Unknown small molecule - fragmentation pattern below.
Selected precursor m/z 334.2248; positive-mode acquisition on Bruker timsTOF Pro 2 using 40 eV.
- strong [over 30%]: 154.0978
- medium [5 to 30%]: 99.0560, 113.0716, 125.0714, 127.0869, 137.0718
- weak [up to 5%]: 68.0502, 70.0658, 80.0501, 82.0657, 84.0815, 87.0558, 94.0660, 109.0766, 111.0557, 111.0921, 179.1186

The [M+H]+ assignment implies a neutral mass of 334.2248 - 1.0073 = 333.2175 Da.
Q: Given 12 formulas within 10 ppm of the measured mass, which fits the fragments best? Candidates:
C14H28FN5O3 -0.3 ppm, 100%
C15H32N3O3P -1.8 ppm, 95%
C17H27N5O2 +3.1 ppm, 100%
C14H31N5O2S -7.0 ppm, 95%
Coverage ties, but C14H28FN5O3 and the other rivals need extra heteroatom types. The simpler C17H27N5O2 is right (+3.1 ppm; RDBE 7).
Top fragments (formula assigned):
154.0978 C7H12N3O+, loss of C10H16N2O
127.0869 C6H11N2O+, loss of C11H17N3O
125.0714 C6H9N2O+, loss of C11H19N3O
113.0716 C5H9N2O+, loss of C12H19N3O
99.0560 C4H7N2O+, loss of C13H21N3O
Pieces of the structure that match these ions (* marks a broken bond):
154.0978 *CN1CC(N2CCNC2=O)C1
127.0869 *CC(C*)N1CCNC1=O
99.0560 *C(*)N1CCNC1=O
Hence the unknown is CCn1cc(C2OCCCC2CN2CC(N3CCNC3=O)C2)cn1, corresponding to C17H27N5O2.
Mirror-image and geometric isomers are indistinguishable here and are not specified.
